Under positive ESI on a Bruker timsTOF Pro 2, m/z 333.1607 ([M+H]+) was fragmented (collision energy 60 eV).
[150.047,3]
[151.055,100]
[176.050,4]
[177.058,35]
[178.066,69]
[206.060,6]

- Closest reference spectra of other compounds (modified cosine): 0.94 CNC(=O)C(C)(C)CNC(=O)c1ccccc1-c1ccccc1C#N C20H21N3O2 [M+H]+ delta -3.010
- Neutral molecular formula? C21H20N2O2
- Rings/DBs: 13
- Enter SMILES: N#Cc1ccccc1-c1ccccc1C(=O)N1CC(C2CCOC2)C1
- Which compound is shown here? 2'-[3-(oxolan-3-yl)azetidine-1-carbonyl]-[1,1'-biphenyl]-2-carbonitrile
